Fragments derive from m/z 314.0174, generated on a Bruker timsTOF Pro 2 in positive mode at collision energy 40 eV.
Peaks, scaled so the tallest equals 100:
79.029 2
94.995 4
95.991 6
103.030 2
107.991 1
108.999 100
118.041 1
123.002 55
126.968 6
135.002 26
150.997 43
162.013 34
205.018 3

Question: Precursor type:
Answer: [M+H]+
Question: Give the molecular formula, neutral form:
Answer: C13H7N5OS2
Question: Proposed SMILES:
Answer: c1csc(-c2nnc(Sc3ccc4nccnc4n3)o2)c1
